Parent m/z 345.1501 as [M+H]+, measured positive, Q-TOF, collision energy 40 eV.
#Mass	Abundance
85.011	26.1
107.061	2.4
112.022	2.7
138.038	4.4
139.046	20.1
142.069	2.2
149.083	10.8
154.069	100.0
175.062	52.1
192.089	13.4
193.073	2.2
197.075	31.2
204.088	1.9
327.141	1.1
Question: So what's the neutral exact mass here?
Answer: 344.1419
Question: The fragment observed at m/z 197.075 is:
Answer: C9H13N2OS+
Question: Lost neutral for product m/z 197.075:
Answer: C7H8N4
Question: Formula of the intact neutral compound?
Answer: C16H20N6OS
Question: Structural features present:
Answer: amide, thiazole, pyrimidine
Question: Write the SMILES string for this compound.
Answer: Cc1cc(C)n2nc(C(=O)NCCc3csc(C(C)C)n3)nc2n1
